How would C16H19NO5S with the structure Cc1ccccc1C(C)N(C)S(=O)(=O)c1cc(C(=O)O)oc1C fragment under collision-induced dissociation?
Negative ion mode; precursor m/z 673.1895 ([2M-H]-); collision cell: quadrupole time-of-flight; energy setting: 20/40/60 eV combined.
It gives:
Big peaks, 30-100%: 292.101 [C15H18NO3S-],336.091 [C16H18NO5S-] | Mid-size peaks, 5-30%: 174.023 [C6H8NO3S-],143.988 [C5H4O3S-] | Small peaks, 0-5%: 144.995
